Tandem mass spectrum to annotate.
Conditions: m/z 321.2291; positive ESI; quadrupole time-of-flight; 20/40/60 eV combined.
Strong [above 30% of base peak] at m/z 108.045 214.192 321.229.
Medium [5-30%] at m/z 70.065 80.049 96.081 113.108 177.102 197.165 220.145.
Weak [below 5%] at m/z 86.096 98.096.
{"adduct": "[M+H]+", "formula": "C17H28N4O2", "smiles": "CCN(CC)C(=O)CN1CCC(NC(=O)c2c[nH]cc2C)CC1"}
